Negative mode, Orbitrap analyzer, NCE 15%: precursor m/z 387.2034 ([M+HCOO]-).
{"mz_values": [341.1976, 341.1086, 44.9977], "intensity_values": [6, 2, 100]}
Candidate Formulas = C16H30ClF3N2 (+0.7 ppm), C11H30N6O4S (+0.8 ppm), C19H26N4O2 (-1.1 ppm), C16H32F2O3S (+3.4 ppm), C13H32Cl2N6 (-4.0 ppm); 18 CHNOPSFCl formulas within 5 ppm
Formula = C19H26N4O2
Fragments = 341.1976 C19H25N4O2-
Smiles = CCc1nc2ccccc2n1C1CCN(C(=O)C(C)NC(C)=O)CC1
